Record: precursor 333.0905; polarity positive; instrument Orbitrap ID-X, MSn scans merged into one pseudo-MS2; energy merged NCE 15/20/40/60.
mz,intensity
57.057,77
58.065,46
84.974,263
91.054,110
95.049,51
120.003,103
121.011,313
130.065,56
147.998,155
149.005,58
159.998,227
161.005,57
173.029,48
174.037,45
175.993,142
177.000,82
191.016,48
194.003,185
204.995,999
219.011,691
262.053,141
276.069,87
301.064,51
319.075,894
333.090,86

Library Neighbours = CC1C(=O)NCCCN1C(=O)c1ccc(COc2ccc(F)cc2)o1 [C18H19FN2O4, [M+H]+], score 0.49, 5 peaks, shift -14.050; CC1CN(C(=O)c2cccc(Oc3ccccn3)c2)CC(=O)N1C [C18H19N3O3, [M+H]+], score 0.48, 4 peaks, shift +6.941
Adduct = [M+H]+
Neutral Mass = 332.0831
Formula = C16H16N2O4S
Precursor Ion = C16H17N2O4S+
Groups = ester; amide; lactam; methoxy; benzene ring; piperazine; thiophene
Smiles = COC(=O)c1cccc2sc(C(=O)N3CC(=O)NC(C)C3)cc12
